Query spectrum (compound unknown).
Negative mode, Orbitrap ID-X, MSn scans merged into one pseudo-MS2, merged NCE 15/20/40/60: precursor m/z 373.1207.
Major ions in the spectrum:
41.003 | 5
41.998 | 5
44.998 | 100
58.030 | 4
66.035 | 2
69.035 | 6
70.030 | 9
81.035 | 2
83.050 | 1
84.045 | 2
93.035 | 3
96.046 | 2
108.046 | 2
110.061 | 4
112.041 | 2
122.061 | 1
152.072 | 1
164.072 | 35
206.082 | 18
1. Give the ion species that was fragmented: [M+HCOO]-
2. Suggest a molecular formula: C18H17FN2O3
3. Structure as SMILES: Cc1ccc(CNC(=O)CCc2conc2-c2ccc(F)cc2)o1
4. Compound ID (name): 3-[3-(4-FLUOROPHENYL)-1,2-OXAZOL-4-YL]-N-[(5-METHYLFURAN-2-YL)METHYL]PROPANAMIDE
